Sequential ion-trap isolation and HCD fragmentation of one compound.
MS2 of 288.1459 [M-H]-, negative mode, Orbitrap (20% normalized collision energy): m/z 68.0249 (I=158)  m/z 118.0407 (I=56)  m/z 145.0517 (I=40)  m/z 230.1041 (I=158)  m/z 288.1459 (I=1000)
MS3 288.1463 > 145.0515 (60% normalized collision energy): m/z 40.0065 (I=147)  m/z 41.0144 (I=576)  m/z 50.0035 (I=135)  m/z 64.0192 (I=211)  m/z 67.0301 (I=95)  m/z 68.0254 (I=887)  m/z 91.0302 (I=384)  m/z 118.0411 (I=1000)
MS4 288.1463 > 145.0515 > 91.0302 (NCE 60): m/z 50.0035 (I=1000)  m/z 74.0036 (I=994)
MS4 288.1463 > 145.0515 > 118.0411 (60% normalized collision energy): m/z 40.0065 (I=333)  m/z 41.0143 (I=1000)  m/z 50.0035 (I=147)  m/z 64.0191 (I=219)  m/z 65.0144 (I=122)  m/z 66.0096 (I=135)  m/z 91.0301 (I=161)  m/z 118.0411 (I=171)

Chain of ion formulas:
C14H18N5O2- -(C7H13NO2)-> C7H5N4- -(C2H2N2)-> C5H3N2-
C14H18N5O2- -(C7H13NO2)-> C7H5N4- -(CHN)-> C6H4N3-
MolecularFormula:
C14H19N5O2
Structure, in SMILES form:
c1(-n2cncn2)ccc(C(=O)NC(C)(C)C(C)(C)O)cn1
